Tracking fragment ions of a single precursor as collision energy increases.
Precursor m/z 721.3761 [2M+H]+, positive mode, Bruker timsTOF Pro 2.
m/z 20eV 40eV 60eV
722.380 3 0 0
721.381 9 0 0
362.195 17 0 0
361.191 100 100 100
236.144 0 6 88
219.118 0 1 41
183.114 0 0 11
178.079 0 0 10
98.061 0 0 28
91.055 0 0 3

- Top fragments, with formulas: 361.191 C23H25N2O2+, 236.144 C17H18N+, 219.118 C17H15+, 183.114 C9H15N2O2+, 98.061 C5H8NO+
- What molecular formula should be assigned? C23H24N2O2
- SMILES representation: O=C1CCCC(C(=O)NCC2CC3c4ccccc4C2c2ccccc23)N1
